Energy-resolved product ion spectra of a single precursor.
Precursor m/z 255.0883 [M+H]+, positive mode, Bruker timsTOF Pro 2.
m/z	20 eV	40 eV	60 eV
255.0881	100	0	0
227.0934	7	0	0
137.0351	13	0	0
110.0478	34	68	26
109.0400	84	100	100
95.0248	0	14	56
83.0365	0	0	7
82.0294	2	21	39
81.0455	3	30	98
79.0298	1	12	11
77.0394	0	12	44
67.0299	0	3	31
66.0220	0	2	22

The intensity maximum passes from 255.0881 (C13H11N4O2+) at low energy to 109.0400 (C5H5N2O+) at high energy.
- For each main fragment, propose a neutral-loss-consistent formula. 110.0478 C5H6N2O+; 109.0400 C5H5N2O+; 95.0248 C4H3N2O+; 81.0455 C4H5N2+; 79.0298 C4H3N2+; 77.0394 C6H5+; 67.0299 C3H3N2+; 66.0220 C3H2N2+
- Write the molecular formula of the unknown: C13H10N4O2
- Resolved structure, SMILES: COc1cncc(-c2nc(-c3ccccc3)no2)n1
